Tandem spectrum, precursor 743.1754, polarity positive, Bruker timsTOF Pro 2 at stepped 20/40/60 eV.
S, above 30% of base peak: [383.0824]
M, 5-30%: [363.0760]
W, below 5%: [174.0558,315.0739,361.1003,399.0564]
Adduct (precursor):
[2M+Na]+
Which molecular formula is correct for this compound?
C18H14F2N2O4
Structure, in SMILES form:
O(c1cccc(NC(=O)CN2C(=O)c3ccc(C)cc3C2=O)c1)C(F)F
Name:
N-[3-(difluoromethoxy)phenyl]-2-(5-methyl-1,3-dioxo-2,3-dihydro-1H-isoindol-2-yl)acetamide
